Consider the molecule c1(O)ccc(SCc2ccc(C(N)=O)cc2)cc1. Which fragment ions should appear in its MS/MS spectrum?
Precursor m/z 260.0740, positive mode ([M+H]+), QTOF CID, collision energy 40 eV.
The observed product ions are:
**LOW, 0-5%** 134.0604 [C8H8NO+] 123.0265 [C7H7S+]
**MID, 5-30%** 92.0622 [C7H8+] 89.0390 [C7H5+]
**HIGH, 30-100%** 118.0418 [C8H6O+] 90.0466 [C7H6+] 135.0683 [C8H9NO+] 106.0656 [C7H8N+] 91.0541 [C7H7+]
